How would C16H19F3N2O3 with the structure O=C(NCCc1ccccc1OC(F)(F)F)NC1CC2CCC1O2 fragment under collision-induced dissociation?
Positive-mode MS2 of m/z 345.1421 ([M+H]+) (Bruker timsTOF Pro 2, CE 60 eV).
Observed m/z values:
67.055:4 70.066:6 72.045:7 77.039:69 79.055:100 81.058:8 94.066:3 96.081:31 97.065:35 103.055:41 114.092:29 123.061:4
CCS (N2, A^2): 171.6
